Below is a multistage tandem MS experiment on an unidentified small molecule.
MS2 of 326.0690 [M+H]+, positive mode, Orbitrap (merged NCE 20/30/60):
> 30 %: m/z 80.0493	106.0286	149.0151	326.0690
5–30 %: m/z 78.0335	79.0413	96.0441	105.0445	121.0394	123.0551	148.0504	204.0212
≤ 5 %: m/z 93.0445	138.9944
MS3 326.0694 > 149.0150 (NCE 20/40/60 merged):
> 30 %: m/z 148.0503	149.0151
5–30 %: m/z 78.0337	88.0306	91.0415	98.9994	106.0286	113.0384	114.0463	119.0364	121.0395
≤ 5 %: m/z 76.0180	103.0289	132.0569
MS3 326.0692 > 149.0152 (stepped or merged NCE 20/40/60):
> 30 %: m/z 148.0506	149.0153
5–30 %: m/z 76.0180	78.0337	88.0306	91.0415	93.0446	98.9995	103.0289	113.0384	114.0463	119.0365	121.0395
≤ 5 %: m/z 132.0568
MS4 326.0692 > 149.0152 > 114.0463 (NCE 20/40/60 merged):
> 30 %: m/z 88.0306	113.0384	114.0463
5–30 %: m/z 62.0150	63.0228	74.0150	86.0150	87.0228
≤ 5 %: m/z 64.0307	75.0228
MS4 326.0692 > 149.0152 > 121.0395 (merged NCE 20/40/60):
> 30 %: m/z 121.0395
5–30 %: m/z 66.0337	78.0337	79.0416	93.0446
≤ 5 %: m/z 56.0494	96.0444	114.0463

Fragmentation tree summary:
C17H13ClN3O2+ -(C8H7N3O2)-> C9H6Cl+ -(Cl)-> C9H6+
{"formula": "C17H12ClN3O2", "name": "N'-{(E)-[5-(4-chlorophenyl)furan-2-yl]methylidene}pyridine-3-carbohydrazide", "smiles": "O=C(NN=Cc1ccc(-c2ccc(Cl)cc2)o1)c1cccnc1"}
